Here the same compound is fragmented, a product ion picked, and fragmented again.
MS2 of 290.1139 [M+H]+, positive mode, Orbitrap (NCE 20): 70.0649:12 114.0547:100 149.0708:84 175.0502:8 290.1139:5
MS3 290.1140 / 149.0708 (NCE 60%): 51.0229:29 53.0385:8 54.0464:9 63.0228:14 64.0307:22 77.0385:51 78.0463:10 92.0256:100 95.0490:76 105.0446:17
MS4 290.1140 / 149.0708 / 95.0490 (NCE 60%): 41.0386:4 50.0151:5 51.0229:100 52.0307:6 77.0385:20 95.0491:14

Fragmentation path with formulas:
C14H16N3O4+, minus C6H7NO3 gives C8H9N2O+, minus C2H2N2 gives C6H7O+
1. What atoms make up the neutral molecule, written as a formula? C14H15N3O4
2. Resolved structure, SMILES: c1(N2CCCC2C(=O)O)nc(-c2cccc(OC)c2)no1
